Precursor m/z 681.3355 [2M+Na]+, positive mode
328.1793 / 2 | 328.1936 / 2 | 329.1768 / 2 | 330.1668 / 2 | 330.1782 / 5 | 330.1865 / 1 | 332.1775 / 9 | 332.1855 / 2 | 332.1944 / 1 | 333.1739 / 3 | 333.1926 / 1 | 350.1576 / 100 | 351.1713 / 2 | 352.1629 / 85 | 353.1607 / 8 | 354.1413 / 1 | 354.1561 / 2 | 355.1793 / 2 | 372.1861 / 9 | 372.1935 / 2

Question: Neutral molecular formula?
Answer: C18H23N3O3
Question: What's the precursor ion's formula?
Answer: C36H46N6NaO6+
Question: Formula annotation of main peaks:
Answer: 352.1629 C18H23N3NaO3+
Question: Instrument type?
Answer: Bruker timsTOF Pro 2
Question: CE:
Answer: 20 eV
Question: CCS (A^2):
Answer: 264.3
